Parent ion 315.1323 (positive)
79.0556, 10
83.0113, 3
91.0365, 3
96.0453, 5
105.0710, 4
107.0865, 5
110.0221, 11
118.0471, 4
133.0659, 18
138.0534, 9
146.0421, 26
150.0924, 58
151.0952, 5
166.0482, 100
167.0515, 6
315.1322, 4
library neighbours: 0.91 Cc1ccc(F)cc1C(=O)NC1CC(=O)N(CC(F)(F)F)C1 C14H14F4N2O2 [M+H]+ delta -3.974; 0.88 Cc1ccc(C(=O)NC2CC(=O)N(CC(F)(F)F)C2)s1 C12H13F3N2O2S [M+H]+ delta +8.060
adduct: [M+H]+
formula: C15H17F3N2O2
rdbe: 7
smiles: CCc1ccc(C(=O)NC2CC(=O)N(CC(F)(F)F)C2)cc1
instrument: Bruker timsTOF Pro 2
collision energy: stepped 20/40/60 eV
